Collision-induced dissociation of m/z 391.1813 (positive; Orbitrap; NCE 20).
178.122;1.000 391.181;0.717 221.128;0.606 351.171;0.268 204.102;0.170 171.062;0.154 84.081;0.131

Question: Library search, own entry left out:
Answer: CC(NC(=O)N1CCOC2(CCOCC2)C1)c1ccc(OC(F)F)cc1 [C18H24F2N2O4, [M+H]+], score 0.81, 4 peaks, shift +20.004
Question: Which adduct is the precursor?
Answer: [M+H]+
Question: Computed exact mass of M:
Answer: 390.1755
Question: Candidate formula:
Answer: C21H24F2N2O3
Question: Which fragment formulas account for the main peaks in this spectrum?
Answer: 351.171 C21H23N2O3+; 221.128 C12H17N2O2+; 204.102 C12H14NO2+; 178.122 C11H16NO+; 171.062 C9H9F2O+
Question: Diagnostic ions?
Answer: 84.081 = tetrahydropyridinium (piperidine type)
Question: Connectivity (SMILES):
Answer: CC(NC(=O)N1CCC(c2ccc(O)cc2)CC1)c1cccc(OC(F)F)c1
